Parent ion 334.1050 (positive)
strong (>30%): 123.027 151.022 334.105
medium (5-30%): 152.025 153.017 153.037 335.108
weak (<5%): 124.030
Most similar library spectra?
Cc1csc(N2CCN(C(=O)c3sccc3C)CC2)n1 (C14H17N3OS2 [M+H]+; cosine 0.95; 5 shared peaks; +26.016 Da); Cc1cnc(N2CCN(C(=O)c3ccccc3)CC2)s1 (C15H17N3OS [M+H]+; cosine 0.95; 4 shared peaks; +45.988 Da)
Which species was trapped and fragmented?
[M+H]+
Formulas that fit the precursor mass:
C13H20FN3O2S2 (-1.1 ppm), C16H19N3OS2 (+2.3 ppm), C12H25ClFNO2S2 (-6.6 ppm), C15H18F3NO2S (-9.9 ppm); 70 CHNOPSFCl formulas within 10 ppm
Predicted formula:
C16H19N3OS2
What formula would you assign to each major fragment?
153.037 C8H9OS+; 151.022 C8H7OS+; 123.027 C7H7S+
Enter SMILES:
Cc1csc(N2CCN(C(=O)c3sccc3C3CC3)CC2)n1
Instrument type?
Bruker timsTOF Pro 2
Collision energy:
20 eV
CCS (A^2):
175.1
